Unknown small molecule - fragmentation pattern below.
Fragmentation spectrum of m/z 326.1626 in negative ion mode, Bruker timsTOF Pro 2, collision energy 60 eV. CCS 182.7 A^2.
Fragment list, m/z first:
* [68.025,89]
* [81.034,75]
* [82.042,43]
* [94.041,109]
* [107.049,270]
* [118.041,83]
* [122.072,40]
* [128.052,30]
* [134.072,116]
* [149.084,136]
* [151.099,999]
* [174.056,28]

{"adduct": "[M-H]-", "neutral_mass": "327.1695", "precursor_ion": "C17H20N5O2-", "fragments": "151.099 C7H11N4-; 149.084 C7H9N4-; 107.049 C7H7O-", "formula": "C17H21N5O2", "rdbe": "10", "groups": "amide, benzene ring, piperidine", "smiles": "Cc1ccccc1C(=O)NCC(=O)N1CCCCC1c1nc[nH]n1"}
